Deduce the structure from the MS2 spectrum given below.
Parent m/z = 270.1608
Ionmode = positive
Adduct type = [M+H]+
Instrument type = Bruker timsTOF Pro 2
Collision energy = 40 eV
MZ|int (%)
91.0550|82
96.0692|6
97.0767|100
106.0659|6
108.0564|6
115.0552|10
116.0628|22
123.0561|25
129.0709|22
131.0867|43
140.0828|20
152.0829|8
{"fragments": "131.0867 C10H11+; 123.0561 C6H7N2O+; 116.0628 C9H8+; 97.0767 C5H9N2+; 91.0550 C7H7+", "formula": "C16H19N3O", "rdbe": "9", "smiles": "Cc1cc(C(=O)NCC2CC2c2ccccc2)n(C)n1"}
